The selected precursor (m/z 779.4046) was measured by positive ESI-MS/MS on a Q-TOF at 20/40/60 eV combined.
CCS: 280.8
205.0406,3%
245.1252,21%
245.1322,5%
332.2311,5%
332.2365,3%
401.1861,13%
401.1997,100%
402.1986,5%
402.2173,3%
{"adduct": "[2M+Na]+", "formula": "C19H27FN4O3", "groups": "amide, methoxy, urea, pyridine, piperidine, aryl fluoride", "smiles": "COc1ccnc(CNC(=O)NC2CCC(C(=O)N3CCCCC3)C2)c1F"}
